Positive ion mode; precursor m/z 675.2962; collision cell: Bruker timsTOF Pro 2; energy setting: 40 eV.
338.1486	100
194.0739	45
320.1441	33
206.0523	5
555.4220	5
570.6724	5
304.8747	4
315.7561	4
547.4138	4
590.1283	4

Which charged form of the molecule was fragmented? [2M+H]+
Proposed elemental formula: C18H24ClNO3
Ion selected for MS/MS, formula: C36H49Cl2N2O6+
Can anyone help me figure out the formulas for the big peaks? 338.1486 C18H25ClNO3+, 194.0739 C11H13ClN+
Report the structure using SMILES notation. O=C(CC1CCOCC1)N1CCC(O)(Cc2cccc(Cl)c2)C1
